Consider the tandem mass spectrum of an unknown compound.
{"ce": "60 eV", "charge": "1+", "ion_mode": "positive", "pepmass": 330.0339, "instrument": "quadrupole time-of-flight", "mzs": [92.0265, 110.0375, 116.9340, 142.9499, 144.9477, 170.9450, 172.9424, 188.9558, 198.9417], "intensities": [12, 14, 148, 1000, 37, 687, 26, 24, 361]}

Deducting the [M+H]+ adduct from the precursor gives 330.0339 - 1.0073 = 329.0266 Da.
The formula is C13H16BrNO4 (+1.1 ppm, RDBE 6).
Sub-formulas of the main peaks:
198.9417 C7H4BrO2+, loss of C6H13NO2
170.9450 C6H4BrO+, loss of C7H13NO3
142.9499 C5H4Br+, loss of C8H13NO4
We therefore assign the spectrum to CC(C)Oc1cc(Br)cc(C(=O)NCCC(=O)O)c1, a compound of formula C13H16BrNO4.
